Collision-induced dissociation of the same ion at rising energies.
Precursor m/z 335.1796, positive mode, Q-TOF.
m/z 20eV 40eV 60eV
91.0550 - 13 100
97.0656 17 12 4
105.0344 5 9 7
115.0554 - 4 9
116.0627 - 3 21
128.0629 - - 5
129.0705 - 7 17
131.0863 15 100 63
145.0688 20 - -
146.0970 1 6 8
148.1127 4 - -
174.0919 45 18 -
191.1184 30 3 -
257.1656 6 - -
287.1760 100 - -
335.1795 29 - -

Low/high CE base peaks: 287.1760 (C17H23N2O2+) / 91.0550 (C7H7+).
How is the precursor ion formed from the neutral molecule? [M+H]+. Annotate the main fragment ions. 287.1760 C17H23N2O2+, 191.1184 C11H15N2O+, 174.0919 C11H12NO+, 145.0688 C7H13OS+, 131.0863 C10H11+, 129.0705 C10H9+, 116.0627 C9H8+, 97.0656 C6H9O+. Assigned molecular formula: C18H26N2O2S. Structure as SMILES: CSC1(CNC(=O)N2CCCC2c2ccccc2)CCOCC1.
